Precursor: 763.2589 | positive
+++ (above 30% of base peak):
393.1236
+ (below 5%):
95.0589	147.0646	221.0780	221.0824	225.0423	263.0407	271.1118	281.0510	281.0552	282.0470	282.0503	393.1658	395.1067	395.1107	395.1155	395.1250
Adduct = [2M+Na]+
Formula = C20H22N2O3S
Smiles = Cc1cccc2c1CCC2NC(=O)c1cc2c(c(S(N)(=O)=O)c1)CCC2
Instrument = Bruker timsTOF Pro 2
Collision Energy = 60 eV
Ccs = 248.7
